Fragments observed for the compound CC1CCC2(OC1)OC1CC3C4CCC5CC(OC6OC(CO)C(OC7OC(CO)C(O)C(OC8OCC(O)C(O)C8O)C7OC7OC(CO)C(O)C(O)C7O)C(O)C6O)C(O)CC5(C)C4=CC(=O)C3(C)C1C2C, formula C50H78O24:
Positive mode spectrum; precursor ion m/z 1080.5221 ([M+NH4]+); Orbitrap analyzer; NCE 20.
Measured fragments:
{"peak_mz": [115.0386, 145.0491, 163.0598, 295.1024, 325.1130, 445.2238, 445.2948, 607.3480],
 "i": [6, 8, 12, 22, 15, 3, 100, 27]}
